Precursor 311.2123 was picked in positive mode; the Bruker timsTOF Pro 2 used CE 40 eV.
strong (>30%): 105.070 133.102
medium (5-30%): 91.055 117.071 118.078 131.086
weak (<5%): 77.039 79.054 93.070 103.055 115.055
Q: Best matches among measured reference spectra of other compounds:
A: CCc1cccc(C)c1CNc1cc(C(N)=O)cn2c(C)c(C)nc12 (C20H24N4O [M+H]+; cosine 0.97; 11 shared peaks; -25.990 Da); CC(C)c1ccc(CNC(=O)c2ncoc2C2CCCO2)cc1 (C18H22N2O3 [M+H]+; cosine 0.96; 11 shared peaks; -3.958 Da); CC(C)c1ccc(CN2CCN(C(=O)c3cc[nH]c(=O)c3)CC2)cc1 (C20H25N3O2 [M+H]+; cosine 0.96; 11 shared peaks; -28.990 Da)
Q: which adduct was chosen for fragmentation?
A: [M+H]+
Q: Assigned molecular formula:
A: C20H26N2O
Q: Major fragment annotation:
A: 133.102 C10H13+; 131.086 C10H11+; 118.078 C9H10+; 105.070 C8H9+; 91.055 C7H7+
Q: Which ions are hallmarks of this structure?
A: 91.055 = benzyl/tropylium, 77.039 = phenyl
Q: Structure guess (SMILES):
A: CC(C)c1ccc(CN(C)C(=O)NCCc2ccccc2)cc1
